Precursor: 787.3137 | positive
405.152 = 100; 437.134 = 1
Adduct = [2M+Na]+
Formula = C18H21F3N4O2
Instrument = Bruker timsTOF Pro 2
Collision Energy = 60 eV
Ccs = 272.4
